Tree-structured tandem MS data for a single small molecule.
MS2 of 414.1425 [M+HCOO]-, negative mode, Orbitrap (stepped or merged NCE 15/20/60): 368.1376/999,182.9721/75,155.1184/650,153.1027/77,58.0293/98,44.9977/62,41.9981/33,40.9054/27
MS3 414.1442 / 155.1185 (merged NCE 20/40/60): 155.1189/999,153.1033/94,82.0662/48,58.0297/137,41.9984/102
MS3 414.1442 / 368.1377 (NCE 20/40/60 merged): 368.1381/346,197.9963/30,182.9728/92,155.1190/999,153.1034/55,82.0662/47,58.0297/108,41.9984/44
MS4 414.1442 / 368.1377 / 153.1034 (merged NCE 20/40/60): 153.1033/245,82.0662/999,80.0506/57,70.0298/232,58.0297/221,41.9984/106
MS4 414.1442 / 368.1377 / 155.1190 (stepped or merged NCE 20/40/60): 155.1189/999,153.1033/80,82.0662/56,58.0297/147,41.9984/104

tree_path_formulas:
C18H25ClN3O6-, minus C10H10ClNO5 gives C8H15N2O-
C18H25ClN3O6-, minus CH2O2 gives C17H23ClN3O4-, minus C9H10ClNO3 gives C8H13N2O-
C18H25ClN3O6-, minus CH2O2 gives C17H23ClN3O4-, minus C9H8ClNO3 gives C8H15N2O-
Q: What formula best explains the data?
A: C17H24ClN3O4
Q: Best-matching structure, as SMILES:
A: COc1cc(NC(=O)N2CCCC(CNC(C)=O)C2)c(OC)cc1Cl
